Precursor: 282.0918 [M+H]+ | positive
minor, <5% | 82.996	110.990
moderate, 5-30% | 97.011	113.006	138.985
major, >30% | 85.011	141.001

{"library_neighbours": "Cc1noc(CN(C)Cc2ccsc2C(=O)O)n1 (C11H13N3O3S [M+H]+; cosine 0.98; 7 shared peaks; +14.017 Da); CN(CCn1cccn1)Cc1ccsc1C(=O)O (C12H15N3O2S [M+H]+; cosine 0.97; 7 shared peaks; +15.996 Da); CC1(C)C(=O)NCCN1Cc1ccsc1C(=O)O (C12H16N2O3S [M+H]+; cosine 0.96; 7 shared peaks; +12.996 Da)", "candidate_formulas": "C9H13F6NO2 (-1.9 ppm), C12H15N3O3S (+4.0 ppm), C13H8FN7 (+7.1 ppm); 33 CHNOPSFCl formulas within 10 ppm", "formula": "C12H15N3O3S", "fragments": "141.001 C6H5O2S+, 138.985 C6H3O2S+, 113.006 C5H5OS+, 97.011 C5H5S+, 85.011 C4H5S+", "smiles": "CC(c1nc(C)no1)N(C)Cc1ccsc1C(=O)O", "instrument": "Bruker timsTOF Pro 2", "collision_energy": "60 eV", "ccs": "160.1"}
